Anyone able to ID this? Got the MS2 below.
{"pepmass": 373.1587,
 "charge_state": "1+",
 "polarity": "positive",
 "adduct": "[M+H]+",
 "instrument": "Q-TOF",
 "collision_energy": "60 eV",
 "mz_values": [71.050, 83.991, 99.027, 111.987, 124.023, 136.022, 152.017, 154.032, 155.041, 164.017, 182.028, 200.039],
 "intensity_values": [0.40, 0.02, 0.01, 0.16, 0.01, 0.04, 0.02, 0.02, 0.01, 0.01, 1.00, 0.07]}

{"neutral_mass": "372.1508", "precursor_ion": "C20H25N2O3S+", "formula": "C20H24N2O3S", "smiles": "Cc1ccc(OC2CCN(C(=O)c3csc(C4CCCO4)n3)CC2)cc1"}
